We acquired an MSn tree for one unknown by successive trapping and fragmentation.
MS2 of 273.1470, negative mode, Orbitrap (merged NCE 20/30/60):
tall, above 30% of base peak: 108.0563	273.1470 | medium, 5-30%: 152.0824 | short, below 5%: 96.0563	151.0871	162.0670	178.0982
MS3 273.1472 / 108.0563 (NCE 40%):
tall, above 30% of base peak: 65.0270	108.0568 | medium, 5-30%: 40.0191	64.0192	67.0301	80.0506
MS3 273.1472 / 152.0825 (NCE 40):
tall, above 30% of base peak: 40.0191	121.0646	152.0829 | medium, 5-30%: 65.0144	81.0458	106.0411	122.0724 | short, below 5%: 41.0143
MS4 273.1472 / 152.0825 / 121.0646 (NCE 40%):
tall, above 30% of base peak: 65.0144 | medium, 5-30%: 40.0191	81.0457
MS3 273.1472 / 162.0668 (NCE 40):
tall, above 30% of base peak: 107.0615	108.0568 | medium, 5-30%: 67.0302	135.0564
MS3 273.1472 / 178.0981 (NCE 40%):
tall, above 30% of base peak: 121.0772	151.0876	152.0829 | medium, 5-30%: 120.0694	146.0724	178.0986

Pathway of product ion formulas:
C13H17N6O-, minus C8H11N3O gives C5H6N3-
C13H17N6O-, minus C6H7N3 gives C7H10N3O-, minus CH3O gives C6H7N3-
C13H17N6O-, minus C5H9N3 gives C8H8N3O-
C13H17N6O-, minus C4H5N3 gives C9H12N3O-
adduct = [M-H]-
formula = C13H18N6O
smiles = COCc1nc(C)cc(N2CC(c3n[nH]c(C)n3)C2)n1
